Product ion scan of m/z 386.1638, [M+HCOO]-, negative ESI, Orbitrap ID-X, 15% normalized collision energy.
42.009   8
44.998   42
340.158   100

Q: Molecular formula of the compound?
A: C18H20FN5O
Q: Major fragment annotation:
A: 340.158 C18H19FN5O-
Q: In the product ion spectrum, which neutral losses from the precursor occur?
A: CH2O2 (formic acid from the adduct) to 340.158
Q: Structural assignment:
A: CCCn1nnnc1NCc1ccccc1OCc1ccc(F)cc1
